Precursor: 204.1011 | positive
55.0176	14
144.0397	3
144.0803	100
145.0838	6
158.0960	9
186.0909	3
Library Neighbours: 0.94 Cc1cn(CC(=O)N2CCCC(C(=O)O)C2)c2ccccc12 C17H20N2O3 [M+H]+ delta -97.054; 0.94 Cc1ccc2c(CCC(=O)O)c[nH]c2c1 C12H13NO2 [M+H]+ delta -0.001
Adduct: [M+H]+
Candidate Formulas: C7H14ClN5 (+0.2 ppm), C7H13F4NO (+2.4 ppm), C5H10FN7O (+3.6 ppm), C12H13NO2 (-4.0 ppm)
Formula: C12H13NO2
Fragments: 158.0960 C11H12N+, 144.0803 C10H10N+, 55.0176 C3H3O+
Smiles: Cc1cccc2c(CCC(=O)O)c[nH]c12
Instrument: Orbitrap ID-X
Collision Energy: NCE 30%
